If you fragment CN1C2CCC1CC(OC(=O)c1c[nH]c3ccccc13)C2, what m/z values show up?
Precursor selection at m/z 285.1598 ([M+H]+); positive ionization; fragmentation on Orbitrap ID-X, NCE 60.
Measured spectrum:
44.0494 [0.03]; 65.0384 [0.02]; 67.0541 [0.32]; 68.0493 [0.03]; 70.0649 [0.02]; 77.0384 [0.03]; 82.0650 [0.03]; 91.0541 [0.37]; 93.0697 [1.00]; 95.0490 [0.18]; 95.0728 [0.03]; 95.0854 [0.08]; 96.0806 [0.04]; 105.0446 [0.04]; 124.1120 [0.70]; 142.1227 [0.03]; 144.0444 [0.16]
